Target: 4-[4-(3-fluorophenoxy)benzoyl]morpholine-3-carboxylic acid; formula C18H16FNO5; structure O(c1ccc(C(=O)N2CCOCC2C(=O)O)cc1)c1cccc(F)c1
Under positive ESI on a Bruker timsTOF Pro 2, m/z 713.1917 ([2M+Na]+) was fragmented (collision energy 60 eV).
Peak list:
(108.0429,0.158),(188.0712,0.149),(194.0215,0.171),(255.0454,0.144),(368.0906,1.000)
Ion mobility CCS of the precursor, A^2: 263.8
